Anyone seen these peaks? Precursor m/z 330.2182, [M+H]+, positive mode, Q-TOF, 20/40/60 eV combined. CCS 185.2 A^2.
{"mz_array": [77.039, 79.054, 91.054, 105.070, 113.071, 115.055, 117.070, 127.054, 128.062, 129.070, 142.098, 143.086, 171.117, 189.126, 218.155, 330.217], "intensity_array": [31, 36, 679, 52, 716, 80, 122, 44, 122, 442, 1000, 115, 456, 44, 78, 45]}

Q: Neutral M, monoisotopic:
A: 329.2103
Q: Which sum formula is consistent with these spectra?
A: C19H27N3O2
Q: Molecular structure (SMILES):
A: C1CCCC1(CO)C(NCc1nnc(C(C)C)o1)c1ccccc1
